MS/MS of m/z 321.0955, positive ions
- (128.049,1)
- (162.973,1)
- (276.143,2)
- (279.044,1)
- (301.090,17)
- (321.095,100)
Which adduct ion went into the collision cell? [M+H]+
Formulas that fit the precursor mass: C14H22Cl2N2S (+0.5 ppm), C15H11F3N4O (-0.9 ppm), C9H19ClF2N4O2S (-1.0 ppm), C10H23ClFN2O2PS (-2.6 ppm), C14H15F3O5 (+3.3 ppm); 39 CHNOPSFCl formulas within 5 ppm
From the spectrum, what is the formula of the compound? C15H11F3N4O
Fragmentation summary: 301.090 C15H11F2N4O+
Proposed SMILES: Cn1cc(NC(=O)c2ccc3ncccc3c2)c(C(F)(F)F)n1
Instrument: Orbitrap ID-X
Collision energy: 20% (normalized)
